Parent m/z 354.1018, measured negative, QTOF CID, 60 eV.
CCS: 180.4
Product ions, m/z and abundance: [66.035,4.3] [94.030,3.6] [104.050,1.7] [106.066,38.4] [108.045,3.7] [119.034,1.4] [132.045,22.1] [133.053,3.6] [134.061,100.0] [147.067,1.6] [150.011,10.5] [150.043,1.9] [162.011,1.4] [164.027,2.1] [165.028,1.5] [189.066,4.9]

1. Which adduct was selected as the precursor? [M-H]-
2. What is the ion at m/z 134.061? C8H8NO-
3. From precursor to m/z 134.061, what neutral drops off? C11H9ClN2O
4. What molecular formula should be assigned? C19H18ClN3O2
5. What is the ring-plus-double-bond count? 12
6. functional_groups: amide, benzene ring, pyridine, indole, aryl chloride
7. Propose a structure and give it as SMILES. O=C(NCCc1c[nH]c2c(Cl)cccc12)c1cc(C2CC2)[nH]c(=O)c1
